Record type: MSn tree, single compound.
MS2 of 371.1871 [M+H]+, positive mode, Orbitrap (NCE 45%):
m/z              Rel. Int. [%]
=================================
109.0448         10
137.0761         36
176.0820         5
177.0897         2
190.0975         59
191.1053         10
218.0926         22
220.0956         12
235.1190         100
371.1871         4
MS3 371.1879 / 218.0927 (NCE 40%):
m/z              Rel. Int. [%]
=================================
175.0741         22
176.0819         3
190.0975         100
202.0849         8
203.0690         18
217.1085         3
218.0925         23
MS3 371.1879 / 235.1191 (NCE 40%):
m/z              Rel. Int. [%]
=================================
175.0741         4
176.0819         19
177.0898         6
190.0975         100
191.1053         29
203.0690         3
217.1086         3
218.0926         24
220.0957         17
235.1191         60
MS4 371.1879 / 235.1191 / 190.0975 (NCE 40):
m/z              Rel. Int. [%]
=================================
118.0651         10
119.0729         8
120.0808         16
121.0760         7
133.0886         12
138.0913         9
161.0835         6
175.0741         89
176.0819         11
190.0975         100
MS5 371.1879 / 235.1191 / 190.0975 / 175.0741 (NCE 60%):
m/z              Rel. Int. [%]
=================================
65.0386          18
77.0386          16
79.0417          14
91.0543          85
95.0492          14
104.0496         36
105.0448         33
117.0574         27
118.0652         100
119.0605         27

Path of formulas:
C20H24FN4O2+, minus C9H12FN gives C11H12N3O2+
C20H24FN4O2+, minus C9H9F gives C11H15N4O2+, minus CH3NO gives C10H12N3O+, minus CH3 gives C9H9N3O+
formula	C20H23FN4O2
smiles	Cc1nc2c(c(C)c1CC(=O)NC(C)(C)c1ccc(F)cc1)c(=O)[nH]n2C
